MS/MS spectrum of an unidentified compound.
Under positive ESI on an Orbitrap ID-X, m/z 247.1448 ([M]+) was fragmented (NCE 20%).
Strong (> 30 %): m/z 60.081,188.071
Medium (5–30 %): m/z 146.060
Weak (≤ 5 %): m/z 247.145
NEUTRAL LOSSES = C3H9N (trimethylamine) to 188.071
FORMULA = C14H19N2O2+
GROUPS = carboxylic acid; quaternary ammonium; benzene ring; indole
SMILES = C[N+](C)(C)C(Cc1c[nH]c2ccccc12)C(=O)O
NAME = Hypaphorine
